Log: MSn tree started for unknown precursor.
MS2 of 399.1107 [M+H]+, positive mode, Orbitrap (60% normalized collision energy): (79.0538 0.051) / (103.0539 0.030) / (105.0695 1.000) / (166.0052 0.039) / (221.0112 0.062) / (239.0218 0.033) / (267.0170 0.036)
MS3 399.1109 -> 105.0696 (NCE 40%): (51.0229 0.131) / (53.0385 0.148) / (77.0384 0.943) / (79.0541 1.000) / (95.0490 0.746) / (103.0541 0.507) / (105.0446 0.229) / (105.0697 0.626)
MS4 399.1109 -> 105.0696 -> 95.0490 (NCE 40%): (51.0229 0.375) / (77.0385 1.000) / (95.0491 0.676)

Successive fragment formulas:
C21H20ClN2O4+ -(C13H11ClN2O4)-> C8H9+
formula	C21H19ClN2O4
smiles	CCOC(=O)c1nn(-c2ccccc2Cl)c(=O)cc1OCc1ccc(C)cc1
